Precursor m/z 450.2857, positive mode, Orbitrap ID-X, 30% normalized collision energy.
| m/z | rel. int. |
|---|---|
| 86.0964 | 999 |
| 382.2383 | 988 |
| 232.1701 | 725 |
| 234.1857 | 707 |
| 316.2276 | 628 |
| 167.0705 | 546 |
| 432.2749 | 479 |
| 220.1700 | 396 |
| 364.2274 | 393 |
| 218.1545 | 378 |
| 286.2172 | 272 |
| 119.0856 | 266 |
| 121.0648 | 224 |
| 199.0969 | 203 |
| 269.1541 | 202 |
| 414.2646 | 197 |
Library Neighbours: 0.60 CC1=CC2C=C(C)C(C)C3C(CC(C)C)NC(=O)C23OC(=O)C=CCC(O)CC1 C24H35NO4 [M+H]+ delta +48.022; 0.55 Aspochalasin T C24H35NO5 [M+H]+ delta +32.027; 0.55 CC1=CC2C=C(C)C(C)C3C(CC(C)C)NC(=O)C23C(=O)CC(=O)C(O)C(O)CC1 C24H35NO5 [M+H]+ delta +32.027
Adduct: [M+H]+
Neutral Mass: 449.2777
Formula: C25H39NO6
Precursor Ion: C25H40NO6+
Fragments: 382.2383 C24H32NO3+, 232.1701 C15H22NO+, 86.0964 C5H12N+
Np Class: Alkaloids / Pseudoalkaloids
Smiles: COC(=O)C=CC(O)C(O)CCC(C)=CC1C=C(C)C(C)C2C(CC(C)C)NC(=O)C12O
Name: Amiaspochalasin I
